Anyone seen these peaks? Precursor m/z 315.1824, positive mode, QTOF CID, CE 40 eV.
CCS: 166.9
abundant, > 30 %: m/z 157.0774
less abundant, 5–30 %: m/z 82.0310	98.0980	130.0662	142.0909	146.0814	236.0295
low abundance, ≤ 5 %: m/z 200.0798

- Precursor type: [M+H]+
- Determine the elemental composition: C17H22N4O2
- What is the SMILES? O=C(NCc1ccc(-n2cccn2)cc1)N1CCCC(CO)C1
